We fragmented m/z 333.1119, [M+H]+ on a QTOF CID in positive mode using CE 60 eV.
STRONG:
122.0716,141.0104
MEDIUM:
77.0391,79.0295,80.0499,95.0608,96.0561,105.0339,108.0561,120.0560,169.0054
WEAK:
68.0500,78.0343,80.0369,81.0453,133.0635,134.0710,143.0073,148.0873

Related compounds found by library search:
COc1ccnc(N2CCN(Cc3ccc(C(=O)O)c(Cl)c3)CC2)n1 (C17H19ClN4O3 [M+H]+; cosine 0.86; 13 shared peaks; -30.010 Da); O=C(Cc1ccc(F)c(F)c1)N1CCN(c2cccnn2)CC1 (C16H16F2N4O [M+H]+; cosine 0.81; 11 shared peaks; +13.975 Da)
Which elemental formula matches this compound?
C16H17ClN4O2
Identify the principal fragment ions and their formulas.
169.0054 C8H6ClO2+; 141.0104 C7H6ClO+; 122.0716 C6H8N3+; 96.0561 C4H6N3+; 77.0391 C6H5+
SMILES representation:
O=C(O)c1ccc(CN2CCN(c3ncccn3)CC2)cc1Cl
